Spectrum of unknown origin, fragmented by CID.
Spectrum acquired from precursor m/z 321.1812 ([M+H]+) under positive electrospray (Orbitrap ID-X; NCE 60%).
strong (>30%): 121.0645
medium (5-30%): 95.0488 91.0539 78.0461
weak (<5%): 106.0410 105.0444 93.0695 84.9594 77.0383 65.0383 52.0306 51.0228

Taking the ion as [M+H]+, the neutral mass is 321.1812 - 1.0073 = 320.1739 Da.
5 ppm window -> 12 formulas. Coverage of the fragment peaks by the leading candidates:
C17H24N2O4 +1.0 ppm, 99%
C10H24N8O2S -1.2 ppm, 98%
C15H26F2N2OS +1.7 ppm, 98%
C18H20N6 -3.2 ppm, 20%
C11H25N6O3P +4.2 ppm, 98%
Tie-break: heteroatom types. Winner C17H24N2O4 (+1.0 ppm, RDBE 7); runner-up C10H24N8O2S needs more element kinds.
Subformula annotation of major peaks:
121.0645 C8H9O+, loss of C9H16N2O3; methoxybenzyl
95.0488 C6H7O+, loss of C11H18N2O3
91.0539 C7H7+, loss of C10H18N2O4; benzyl/tropylium
78.0461 C6H6+, loss of C11H19N2O4
The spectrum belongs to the C17H24N2O4 compound COc1ccc(COCC(=O)N2CCCC2C(=O)N(C)C)cc1.
